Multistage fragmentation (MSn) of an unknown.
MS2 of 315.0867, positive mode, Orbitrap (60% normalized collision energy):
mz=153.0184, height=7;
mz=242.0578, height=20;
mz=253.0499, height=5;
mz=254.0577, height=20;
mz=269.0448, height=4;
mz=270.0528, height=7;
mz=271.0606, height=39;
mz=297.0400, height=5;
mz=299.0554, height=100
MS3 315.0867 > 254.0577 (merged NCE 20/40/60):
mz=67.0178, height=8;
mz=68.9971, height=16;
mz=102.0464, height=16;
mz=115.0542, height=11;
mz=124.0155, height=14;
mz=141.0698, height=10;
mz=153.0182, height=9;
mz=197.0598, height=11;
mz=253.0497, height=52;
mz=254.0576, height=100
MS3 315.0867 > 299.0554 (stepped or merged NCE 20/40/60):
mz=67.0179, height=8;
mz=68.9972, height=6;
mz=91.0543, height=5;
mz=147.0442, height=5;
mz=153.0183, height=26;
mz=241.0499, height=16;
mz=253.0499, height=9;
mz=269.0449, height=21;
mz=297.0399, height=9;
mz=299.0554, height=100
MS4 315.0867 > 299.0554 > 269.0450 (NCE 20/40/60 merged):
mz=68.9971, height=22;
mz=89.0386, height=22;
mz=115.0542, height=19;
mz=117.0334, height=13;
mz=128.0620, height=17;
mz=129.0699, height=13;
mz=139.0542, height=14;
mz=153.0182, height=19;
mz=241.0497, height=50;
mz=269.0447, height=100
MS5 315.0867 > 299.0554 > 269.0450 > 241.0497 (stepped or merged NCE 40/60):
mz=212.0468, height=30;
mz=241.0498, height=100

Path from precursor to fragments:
C17H15O6+ -(C2H5O2)-> C15H10O4+
C17H15O6+ -(CH4)-> C16H11O6+ -(CH2O)-> C15H9O5+ -(CO)-> C14H9O4+
Adduct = [M+H]+
Formula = C17H14O6
Np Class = Shikimates and Phenylpropanoids; Flavonoids; Flavones
Smiles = c1cc(-c2cc(=O)c3c(O)cc(O)cc3o2)cc(OC)c1OC
Name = 4'-METHYLCHRYSOERIOL
